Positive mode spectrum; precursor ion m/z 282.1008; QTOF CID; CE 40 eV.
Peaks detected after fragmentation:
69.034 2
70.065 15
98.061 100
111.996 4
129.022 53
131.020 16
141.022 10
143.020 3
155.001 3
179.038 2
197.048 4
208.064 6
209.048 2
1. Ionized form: [M+H]+
2. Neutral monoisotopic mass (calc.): 281.0931
3. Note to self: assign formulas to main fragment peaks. 129.022 C5H6ClN2+; 98.061 C5H8NO+; 70.065 C4H8N+
4. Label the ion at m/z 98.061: C5H8NO+
5. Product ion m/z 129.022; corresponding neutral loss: C8H11NO2
6. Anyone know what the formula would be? C13H16ClN3O2
7. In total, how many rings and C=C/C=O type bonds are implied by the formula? 7
8. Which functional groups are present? amide, pyridine, pyrrolidine, aryl chloride
9. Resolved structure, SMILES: CCC(=O)N1CCC(C(=O)Nc2cc(Cl)ccn2)C1
